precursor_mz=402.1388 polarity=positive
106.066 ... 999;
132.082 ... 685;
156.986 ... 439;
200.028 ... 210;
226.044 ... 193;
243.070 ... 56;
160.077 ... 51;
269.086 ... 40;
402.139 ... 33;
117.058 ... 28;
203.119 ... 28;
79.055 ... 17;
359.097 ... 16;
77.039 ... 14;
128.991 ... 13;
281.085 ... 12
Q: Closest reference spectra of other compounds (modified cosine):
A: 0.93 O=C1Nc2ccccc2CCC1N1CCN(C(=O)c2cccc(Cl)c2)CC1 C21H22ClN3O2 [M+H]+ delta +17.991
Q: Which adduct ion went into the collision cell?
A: [M+H]+
Q: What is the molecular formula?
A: C21H21ClFN3O2
Q: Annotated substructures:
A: amide, lactam, tertiary amine, benzene ring, piperazine, aryl fluoride, aryl chloride
Q: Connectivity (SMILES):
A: O=C1Nc2ccccc2CCC1N1CCN(C(=O)c2c(F)cccc2Cl)CC1
Q: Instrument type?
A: Bruker timsTOF Pro 2
Q: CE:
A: 40 eV
Q: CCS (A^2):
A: 195.1
